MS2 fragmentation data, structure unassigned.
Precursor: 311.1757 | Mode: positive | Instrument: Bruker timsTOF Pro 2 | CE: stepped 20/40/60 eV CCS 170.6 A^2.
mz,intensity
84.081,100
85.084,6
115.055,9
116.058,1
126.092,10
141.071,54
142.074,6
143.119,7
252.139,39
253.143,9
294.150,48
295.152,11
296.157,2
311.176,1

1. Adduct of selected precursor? [M+H]+
2. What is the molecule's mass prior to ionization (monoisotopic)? 310.1681
3. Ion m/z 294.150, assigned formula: C19H20NO2+
4. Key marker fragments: 84.081 = tetrahydropyridinium (piperidine type)
5. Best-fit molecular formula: C19H22N2O2
6. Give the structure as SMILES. NC(=O)CC1CCCCN1C(=O)Cc1cccc2ccccc12
7. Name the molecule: 2-{1-[2-(naphthalen-1-yl)acetyl]piperidin-2-yl}acetamide
